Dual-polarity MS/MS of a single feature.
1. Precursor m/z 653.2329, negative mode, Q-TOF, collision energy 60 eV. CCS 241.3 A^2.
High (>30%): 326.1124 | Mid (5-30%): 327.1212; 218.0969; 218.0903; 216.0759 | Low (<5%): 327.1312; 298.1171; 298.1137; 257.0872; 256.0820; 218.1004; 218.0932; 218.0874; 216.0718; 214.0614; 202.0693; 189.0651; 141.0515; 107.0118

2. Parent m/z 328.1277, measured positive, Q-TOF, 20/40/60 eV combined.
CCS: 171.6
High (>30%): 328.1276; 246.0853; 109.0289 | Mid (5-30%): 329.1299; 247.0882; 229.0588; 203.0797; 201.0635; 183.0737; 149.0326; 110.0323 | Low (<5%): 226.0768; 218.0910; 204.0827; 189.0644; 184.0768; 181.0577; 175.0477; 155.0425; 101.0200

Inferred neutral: 327.1201 from 653.2329 as [2M-H]-, 327.1204 from 328.1277 as [M+H]+
FORMULA	C15H16F3N3O2
FRAGMENTS	from the [2M-H]- precursor, 326.1124 C15H15F3N3O2-, 218.0903 C9H11F3N3-, 216.0759 C9H9F3N3-
SMILES	Cc1ccc(C(=O)N2CCCC(c3cc(C(F)(F)F)[nH]n3)C2)o1
